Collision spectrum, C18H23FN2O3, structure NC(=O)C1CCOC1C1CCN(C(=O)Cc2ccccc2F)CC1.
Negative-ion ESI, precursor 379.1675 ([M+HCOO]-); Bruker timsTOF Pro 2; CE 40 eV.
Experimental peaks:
ms2 = [(84.0443,121,"C4H6NO-"),(109.0460,947,"C7H6F-"),(112.0404,252,"C5H6NO2-"),(132.0447,383,"C8H6NO-"),(135.0249,294,"C8H4FO-"),(136.0901,27),(172.0956,116),(197.1290,1000,"C10H17N2O2-")]
